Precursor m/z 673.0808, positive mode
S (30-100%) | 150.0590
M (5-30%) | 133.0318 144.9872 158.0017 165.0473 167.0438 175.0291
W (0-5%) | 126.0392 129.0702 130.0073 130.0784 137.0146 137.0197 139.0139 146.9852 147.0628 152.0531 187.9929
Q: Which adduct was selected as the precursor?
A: [2M+H]+
Q: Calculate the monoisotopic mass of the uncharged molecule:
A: 336.0369
Q: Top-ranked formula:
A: C12H17ClN2O3S2
Q: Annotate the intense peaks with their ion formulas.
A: 187.9929 C7H7ClNOS+, 165.0473 C8H9N2S+, 150.0590 C5H12NO2S+, 144.9872 C6H6ClS+, 133.0318 C5H9O2S+
Q: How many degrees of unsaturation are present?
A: 5
Q: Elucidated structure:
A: O=C(NCCc1ccc(Cl)s1)NC1CCCS(=O)(=O)C1
Q: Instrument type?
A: Bruker timsTOF Pro 2
Q: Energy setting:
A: 60 eV
Q: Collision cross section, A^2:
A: 240.6
